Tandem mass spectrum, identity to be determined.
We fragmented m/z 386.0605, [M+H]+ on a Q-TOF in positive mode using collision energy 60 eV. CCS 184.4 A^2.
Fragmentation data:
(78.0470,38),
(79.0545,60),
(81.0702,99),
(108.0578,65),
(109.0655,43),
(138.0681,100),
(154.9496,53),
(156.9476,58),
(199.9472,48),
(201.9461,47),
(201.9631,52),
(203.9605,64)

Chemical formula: C16H20BrNO5. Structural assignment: COc1cc(C(=O)NC2CCC(C(=O)O)CC2)cc(OC)c1Br.
